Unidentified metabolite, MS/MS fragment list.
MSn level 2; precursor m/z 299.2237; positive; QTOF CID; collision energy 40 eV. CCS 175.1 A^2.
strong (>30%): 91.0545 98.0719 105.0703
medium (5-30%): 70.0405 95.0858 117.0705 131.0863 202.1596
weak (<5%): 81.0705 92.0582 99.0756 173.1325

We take [M+H]+, so the intact neutral weighs 299.2237 - 1.0073 = 298.2164 Da.
7 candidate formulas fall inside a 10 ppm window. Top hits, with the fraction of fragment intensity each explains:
C15H27FN4O -1.6 ppm, 83%
C18H26N4 +2.3 ppm, 98%
C8H24F2N10 +3.6 ppm, 9%
C15H30N4S -9.0 ppm, 83%
Looks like C18H26N4 is the answer: fragments fit, +2.3 ppm, RDBE 8.
Explaining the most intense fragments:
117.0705 C9H9+, loss of C9H18N4
105.0703 C8H9+, loss of C10H18N4
98.0719 C4H8N3+, loss of C14H19N
95.0858 C7H11+, loss of C11H16N4
91.0545 C7H7+, loss of C11H20N4
Hence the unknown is CCn1cnnc1CNC1CCC(C)(c2ccccc2)CC1, corresponding to C18H26N4.
